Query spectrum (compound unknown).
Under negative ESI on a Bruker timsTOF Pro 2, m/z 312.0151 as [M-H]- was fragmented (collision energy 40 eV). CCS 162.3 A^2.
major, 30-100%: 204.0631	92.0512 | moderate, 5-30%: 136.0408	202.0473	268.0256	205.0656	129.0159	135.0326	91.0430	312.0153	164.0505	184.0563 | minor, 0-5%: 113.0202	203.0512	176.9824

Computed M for [M-H]-: 312.0151 + 1.0073 = 313.0224
Of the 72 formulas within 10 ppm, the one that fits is C13H9F2NO4S (+1.1 ppm, RDBE 9).
Reading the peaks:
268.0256 C12H8F2NO2S-, loss of carbon dioxide (CO2)
136.0408 C7H6NO2-, loss of C6H2F2O2S
135.0326 C7H5NO2-, loss of C6H3F2O2S
91.0430 C6H5N-, loss of C7H3F2O4S
Fragment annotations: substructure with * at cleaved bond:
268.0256 *c1ccc(NS(=O)(=O)c2cc(F)cc(F)c2)cc1
136.0408 *Nc1ccc(C(=O)O)cc1
135.0326 *Nc1ccc(C(=O)O)cc1
91.0430 *Nc1ccc(*)cc1
Answer: 4-(3,5-difluorobenzenesulfonamido)benzoic acid; C13H9F2NO4S; O=C(O)c1ccc(NS(=O)(=O)c2cc(F)cc(F)c2)cc1
